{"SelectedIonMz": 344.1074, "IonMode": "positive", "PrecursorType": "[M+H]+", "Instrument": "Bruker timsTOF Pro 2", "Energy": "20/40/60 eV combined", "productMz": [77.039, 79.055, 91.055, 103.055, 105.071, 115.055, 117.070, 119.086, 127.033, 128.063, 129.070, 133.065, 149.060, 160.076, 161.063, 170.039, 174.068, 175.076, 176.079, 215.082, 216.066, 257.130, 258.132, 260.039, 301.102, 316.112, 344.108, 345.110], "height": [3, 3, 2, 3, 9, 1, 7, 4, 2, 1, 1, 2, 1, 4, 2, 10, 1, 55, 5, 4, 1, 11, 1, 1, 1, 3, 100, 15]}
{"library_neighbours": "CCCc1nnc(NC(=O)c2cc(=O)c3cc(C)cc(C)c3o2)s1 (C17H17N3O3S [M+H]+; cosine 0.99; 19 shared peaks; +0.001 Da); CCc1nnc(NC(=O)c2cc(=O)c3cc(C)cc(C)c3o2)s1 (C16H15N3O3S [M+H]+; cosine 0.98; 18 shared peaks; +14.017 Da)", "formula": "C17H17N3O3S", "fragments": "175.076 C11H11O2+; 170.039 C6H8N3OS+; 160.076 C10H10NO+; 117.070 C9H9+", "diagnostic_ions": "77.039 = phenyl", "rdbe": "11", "groups": "amide; benzene ring", "smiles": "CCCc1nnc(NC(=O)c2cc(=O)c3cc(C)c(C)cc3o2)s1"}
